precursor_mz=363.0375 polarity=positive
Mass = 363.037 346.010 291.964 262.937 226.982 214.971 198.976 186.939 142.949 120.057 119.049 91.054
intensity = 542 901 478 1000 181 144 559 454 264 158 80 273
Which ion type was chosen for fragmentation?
[M+H]+
What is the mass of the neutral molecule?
362.0300
Formula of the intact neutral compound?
C13H19BrN2O3S
What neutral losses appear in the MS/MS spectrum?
H3N (ammonia) to 346.010
Please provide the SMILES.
CCOc1ccc(S(=O)(=O)N2CCC(N)CC2)cc1Br
Instrument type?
Bruker timsTOF Pro 2
Collision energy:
20/40/60 eV combined
CCS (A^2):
181.4
